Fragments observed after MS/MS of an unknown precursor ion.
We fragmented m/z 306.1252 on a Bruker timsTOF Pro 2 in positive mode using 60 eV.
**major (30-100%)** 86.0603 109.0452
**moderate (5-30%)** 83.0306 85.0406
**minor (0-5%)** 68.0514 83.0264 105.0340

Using [M+H]+, the arithmetic 306.1252 - 1.0073 gives 305.1179 Da for M.
42 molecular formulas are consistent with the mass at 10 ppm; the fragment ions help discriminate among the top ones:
C8H16FN9OS -1.1 ppm, 100%
C15H16FN3O3 +1.2 ppm, 100%
C12H17F2N3O4 -2.6 ppm, 100%
C8H13F2N9O2 +6.2 ppm, 100%
C15H16FN3O3 and C12H17F2N3O4 explain the fragments about equally well. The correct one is C15H16FN3O3 (+1.2 ppm, RDBE 9).
Fragment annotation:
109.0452 C7H6F+, loss of C8H11N3O3; fluorobenzyl
86.0603 C4H8NO+, loss of C11H9FN2O2
85.0406 C3H5N2O+, loss of C12H12FNO2
Likely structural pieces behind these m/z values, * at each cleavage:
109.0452 *Cc1ccc(F)cc1
86.0603 *C1COCCN1*
85.0406 *c1nnc(C)o1
All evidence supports C15H16FN3O3 with the connectivity Cc1nnc(C2COCCN2C(=O)Cc2ccc(F)cc2)o1.
